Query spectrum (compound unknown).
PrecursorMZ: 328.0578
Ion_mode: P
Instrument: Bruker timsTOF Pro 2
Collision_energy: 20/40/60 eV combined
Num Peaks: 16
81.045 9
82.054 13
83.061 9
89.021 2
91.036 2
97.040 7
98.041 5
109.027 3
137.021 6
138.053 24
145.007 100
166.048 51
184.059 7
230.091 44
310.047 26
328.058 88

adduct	[M+H]+
formula	C10H12F3N3O4S
groups	carboxylic acid, sulfonamide, pyrrolidine, pyrazole, trifluoromethyl
smiles	Cc1[nH]ncc1S(=O)(=O)N1CC(C(=O)O)C(C(F)(F)F)C1
